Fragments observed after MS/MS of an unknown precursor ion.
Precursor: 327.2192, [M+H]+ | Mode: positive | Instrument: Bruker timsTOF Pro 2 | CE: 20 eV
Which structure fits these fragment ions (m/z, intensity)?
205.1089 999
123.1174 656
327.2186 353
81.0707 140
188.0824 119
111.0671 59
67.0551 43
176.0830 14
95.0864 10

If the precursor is [M+H]+, then M = 327.2192 - 1.0073 = 326.2119 Da.
Only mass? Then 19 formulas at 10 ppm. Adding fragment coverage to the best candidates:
C11H28ClFN8 +3.0 ppm, 56%
C19H26N4O +3.9 ppm, 91%
C9H24F2N10O +5.1 ppm, 87%
C19H34S2 +5.3 ppm, 81%
Final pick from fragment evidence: C19H26N4O, at +3.9 ppm, RDBE 9.
Annotated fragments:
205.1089 C10H13N4O+, loss of C9H14
188.0824 C10H10N3O+, loss of C9H17N
123.1174 C9H15+, loss of C10H12N4O
111.0671 C4H7N4+, loss of C15H20O
81.0707 C6H9+, loss of C13H18N4O
Putative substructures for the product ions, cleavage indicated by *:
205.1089 *NCc1nc(COc2ccccc2)n[nH]1
188.0824 *Cc1nc(COc2ccccc2)n[nH]1
123.1174 *C1C2CCCC2C1(C)C
111.0671 *Cc1n[nH]c(CN*)n1
These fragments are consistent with rac-(1R,5S)-7,7-dimethyl-N-{[3-(phenoxymethyl)-1H-1,2,4-triazol-5-yl]methyl}bicyclo[3.2.0]heptan-6-amine, C19H26N4O (CC1(C)C2CCCC2C1NCc1nc(COc2ccccc2)n[nH]1).
